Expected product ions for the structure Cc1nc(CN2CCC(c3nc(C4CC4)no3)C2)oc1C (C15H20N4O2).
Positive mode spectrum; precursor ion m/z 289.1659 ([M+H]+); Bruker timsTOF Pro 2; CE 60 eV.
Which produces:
high	110.061
mid	82.066	95.062	69.034
low	80.050	83.050	98.062
